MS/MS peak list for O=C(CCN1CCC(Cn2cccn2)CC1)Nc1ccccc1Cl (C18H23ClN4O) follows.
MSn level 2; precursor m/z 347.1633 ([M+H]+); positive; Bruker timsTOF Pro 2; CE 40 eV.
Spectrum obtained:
178.135	100
110.097	83
135.092	47
149.108	15
279.127	8
81.071	6
182.038	4
98.097	3
79.055	3
154.006	3
82.066	2
81.046	2
